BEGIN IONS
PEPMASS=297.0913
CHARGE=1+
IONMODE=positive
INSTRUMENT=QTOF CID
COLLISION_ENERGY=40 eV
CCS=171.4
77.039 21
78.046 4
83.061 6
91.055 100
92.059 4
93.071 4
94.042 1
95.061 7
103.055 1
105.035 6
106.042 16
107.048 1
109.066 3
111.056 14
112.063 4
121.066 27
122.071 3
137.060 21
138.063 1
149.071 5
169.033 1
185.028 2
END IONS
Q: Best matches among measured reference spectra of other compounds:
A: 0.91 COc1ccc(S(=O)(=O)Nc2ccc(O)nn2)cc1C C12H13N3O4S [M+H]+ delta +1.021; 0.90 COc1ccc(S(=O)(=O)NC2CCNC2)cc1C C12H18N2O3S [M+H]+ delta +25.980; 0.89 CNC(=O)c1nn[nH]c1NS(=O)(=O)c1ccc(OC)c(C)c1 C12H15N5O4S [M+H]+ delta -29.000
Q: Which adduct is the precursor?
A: [M+H]+
Q: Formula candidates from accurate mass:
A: C21H12O2 (+1.0 ppm), C13H16N2O4S (+3.2 ppm), C16H13ClN4 (+3.9 ppm); 48 CHNOPSFCl formulas within 10 ppm
Q: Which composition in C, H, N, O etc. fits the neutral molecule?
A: C13H16N2O4S
Q: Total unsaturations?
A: 7
Q: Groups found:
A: methoxy; sulfonamide; benzene ring
Q: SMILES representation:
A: o1cc(CCNS(=O)(=O)c2ccc(OC)c(C)c2)cn1
